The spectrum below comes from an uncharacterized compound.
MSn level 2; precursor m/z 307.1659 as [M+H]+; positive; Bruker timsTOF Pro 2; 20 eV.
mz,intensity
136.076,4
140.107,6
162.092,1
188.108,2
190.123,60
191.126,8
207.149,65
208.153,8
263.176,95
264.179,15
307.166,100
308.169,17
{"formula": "C16H22N2O4", "smiles": "COc1ccccc1N1CCC(NC(=O)C(C)C(=O)O)CC1"}
